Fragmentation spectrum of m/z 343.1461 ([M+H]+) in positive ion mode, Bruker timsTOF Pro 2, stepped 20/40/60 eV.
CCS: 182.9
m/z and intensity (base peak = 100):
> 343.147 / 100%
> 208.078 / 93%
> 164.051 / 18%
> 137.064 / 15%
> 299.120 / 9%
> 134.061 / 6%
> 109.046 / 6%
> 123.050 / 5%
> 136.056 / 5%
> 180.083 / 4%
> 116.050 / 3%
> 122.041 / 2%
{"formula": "C19H19FN2O3", "smiles": "O=C(c1ccc(N2CCOCC2)c(F)c1)N1CCOc2ccccc21"}
